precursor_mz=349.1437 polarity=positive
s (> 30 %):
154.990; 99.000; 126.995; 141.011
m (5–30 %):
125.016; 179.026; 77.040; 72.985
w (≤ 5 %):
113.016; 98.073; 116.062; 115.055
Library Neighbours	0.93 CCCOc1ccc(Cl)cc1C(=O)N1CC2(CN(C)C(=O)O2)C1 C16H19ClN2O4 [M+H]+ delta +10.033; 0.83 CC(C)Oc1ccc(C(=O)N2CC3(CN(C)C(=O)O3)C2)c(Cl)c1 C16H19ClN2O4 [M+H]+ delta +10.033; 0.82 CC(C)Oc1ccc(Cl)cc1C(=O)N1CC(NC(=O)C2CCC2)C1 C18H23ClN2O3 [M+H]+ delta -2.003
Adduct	[M+H]+
Neutral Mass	348.1353
Formula	C17H21ClN4O2
Groups	amide, benzene ring, aryl chloride
Smiles	CCCOc1ccc(Cl)cc1C(=O)N1CC(n2nc(C)nc2C)C1
Instrument	Bruker timsTOF Pro 2
Collision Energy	60 eV
Ccs	191.1
